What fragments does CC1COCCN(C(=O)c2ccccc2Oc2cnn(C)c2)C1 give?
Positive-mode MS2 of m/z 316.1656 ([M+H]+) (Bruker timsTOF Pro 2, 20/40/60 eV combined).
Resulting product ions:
77.0392 / 3 C6H5+, 91.0550 / 3, 105.0341 / 3 C7H5O+, 121.0289 / 6 C7H5O2+, 133.0290 / 7 C8H5O2+, 146.0608 / 5 C9H8NO+, 147.0448 / 5 C9H7O2+, 160.0400 / 4 C9H6NO2+, 174.0557 / 14 C10H8NO2+, 201.0668 / 100 C11H9N2O2+, 316.1662 / 6 C17H22N3O3+
CCS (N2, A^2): 175.0
